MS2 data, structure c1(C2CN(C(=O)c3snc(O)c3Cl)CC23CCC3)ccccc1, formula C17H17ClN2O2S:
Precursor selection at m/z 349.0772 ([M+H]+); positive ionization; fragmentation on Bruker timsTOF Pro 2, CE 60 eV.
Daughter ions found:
161.9417|100 <C4HClNO2S+>, 90.9411|20, 118.9359|16 <C3ClOS+>, 91.0550|15 <C7H7+>, 128.0627|13 <C10H8+>, 129.0700|10 <C10H9+>, 115.0549|5 <C9H7+>, 127.0553|4 <C10H7+>, 117.0701|2 <C9H9+>
